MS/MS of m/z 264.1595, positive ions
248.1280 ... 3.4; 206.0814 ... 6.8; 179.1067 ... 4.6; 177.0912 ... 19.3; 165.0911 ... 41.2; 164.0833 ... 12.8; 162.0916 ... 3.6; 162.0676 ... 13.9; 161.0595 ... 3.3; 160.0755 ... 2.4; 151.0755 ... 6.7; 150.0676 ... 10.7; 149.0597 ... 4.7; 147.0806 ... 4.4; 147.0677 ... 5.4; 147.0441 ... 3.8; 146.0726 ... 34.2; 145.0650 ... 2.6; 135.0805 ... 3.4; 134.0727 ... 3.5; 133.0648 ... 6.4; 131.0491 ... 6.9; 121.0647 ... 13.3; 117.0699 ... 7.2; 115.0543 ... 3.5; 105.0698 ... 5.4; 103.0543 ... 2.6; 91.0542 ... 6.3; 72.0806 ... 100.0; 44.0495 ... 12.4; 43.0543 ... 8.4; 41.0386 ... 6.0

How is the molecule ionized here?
[M+H]+
Candidate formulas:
C15H21NO3 (+0.3 ppm), C13H23F2NS (+1.1 ppm), C10H22ClN5O (+3.6 ppm), C12H22FNO4 (-4.0 ppm), C9H22N5O2P (+4.2 ppm); 6 CHNOPSFCl formulas within 5 ppm
Give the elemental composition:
C15H21NO3
What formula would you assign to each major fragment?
165.0911 C10H13O2+; 146.0726 C10H10O+; 72.0806 C4H10N+
Neutral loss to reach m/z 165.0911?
C5H9NO
Is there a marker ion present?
121.0647 = methoxybenzyl
Detected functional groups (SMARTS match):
lactam, methoxy, benzene ring
Structure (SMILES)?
CCCN1CCc2cc(OC)c(OC)cc2CC1=O
Instrument:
Orbitrap ID-X
CE:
60% (normalized)
